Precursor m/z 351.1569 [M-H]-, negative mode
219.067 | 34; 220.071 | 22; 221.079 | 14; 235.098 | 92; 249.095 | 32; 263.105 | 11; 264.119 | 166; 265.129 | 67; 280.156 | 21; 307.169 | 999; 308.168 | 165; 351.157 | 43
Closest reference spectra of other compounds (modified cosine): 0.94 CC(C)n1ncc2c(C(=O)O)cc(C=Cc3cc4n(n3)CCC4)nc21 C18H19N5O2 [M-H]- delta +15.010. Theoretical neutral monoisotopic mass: 352.1648. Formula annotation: C18H20N6O2. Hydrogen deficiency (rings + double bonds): 12. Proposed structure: CC(C)n1ncc2c(C(=O)O)cc(C=Cc3cnc(N(C)C)nc3)nc21. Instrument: Bruker timsTOF Pro 2. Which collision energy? stepped 20/40/60 eV. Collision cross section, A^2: 202.7.
